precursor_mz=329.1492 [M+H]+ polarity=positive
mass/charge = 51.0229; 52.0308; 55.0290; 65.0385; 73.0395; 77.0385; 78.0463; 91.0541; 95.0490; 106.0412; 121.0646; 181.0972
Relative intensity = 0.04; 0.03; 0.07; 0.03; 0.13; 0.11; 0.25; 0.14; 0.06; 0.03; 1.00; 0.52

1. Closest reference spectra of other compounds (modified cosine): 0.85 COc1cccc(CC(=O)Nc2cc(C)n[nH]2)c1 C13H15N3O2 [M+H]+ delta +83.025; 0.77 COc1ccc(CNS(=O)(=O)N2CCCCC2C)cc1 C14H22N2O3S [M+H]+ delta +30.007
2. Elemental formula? C18H20N2O4
3. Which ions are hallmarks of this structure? 121.0646 = methoxybenzyl; 91.0541 = benzyl/tropylium; 77.0385 = phenyl
4. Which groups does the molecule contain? amide, methoxy, benzene ring
5. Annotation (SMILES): c1cc(OC)ccc1CC(=O)NNC(=O)Cc1ccc(OC)cc1
6. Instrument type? Orbitrap ID-X, MSn scans merged into one pseudo-MS2
7. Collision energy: stepped or merged NCE 15/20/40/60
